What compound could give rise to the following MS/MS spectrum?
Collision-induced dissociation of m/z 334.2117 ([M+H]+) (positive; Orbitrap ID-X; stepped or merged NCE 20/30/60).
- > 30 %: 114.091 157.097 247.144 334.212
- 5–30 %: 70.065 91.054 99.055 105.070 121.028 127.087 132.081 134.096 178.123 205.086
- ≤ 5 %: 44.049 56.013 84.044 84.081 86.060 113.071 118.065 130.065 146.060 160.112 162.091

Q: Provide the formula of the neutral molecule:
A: C18H27N3O3
Q: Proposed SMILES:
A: O=C(NCCN1CCOCC1)N1CCCOC(c2ccccc2)C1
